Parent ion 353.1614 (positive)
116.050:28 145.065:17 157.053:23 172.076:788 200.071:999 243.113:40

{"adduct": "[M+H]+", "neutral_mass": "352.1535", "formula": "C19H20N4O3", "fragments": "243.113 C14H15N2O2+, 200.071 C12H10NO2+, 172.076 C11H10NO+", "smiles": "COc1ccc2cc(C(=O)NC3CC(O)C3n3cccn3)c(C)nc2c1", "name": "N-[(1S,2R,3R)-3-hydroxy-2-(1H-pyrazol-1-yl)cyclobutyl]-7-methoxy-2-methylquinoline-3-carboxamide", "instrument": "Bruker timsTOF Pro 2", "collision_energy": "40 eV", "ccs": "187.2"}
